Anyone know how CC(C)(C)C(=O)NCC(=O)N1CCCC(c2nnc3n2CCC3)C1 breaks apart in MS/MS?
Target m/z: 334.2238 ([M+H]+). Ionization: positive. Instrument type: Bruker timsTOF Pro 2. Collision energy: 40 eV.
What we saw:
[124.0877,58] C6H10N3+; [136.0880,131] C7H10N3+; [164.1190,330] C9H14N3+; [176.1192,36] C10H14N3+; [193.1457,1000] C10H17N4+; [233.1405,60] C12H17N4O+
CCS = 178.6
